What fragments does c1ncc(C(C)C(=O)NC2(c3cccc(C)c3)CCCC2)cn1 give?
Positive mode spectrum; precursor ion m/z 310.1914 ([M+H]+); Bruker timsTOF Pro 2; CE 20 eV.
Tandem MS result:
[310.1920,7];
[159.1173,52];
[152.0824,100];
[105.0703,7]
Ion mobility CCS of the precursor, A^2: 178.3
